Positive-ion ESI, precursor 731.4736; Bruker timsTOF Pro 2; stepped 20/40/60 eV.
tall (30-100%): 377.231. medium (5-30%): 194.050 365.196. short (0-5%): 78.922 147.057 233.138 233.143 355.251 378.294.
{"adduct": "[2M+Na]+", "neutral_mass": "354.2420", "formula": "C21H30N4O", "precursor_ion": "C42H60N8NaO2+", "fragments": "377.231 C21H30N4NaO+", "smiles": "Cc1ccc(N2CCCC(NC(=O)C3C4CC5CC(C4)CC3C5)C2)nn1", "name": "N-[1-(6-methylpyridazin-3-yl)piperidin-3-yl]adamantane-2-carboxamide"}
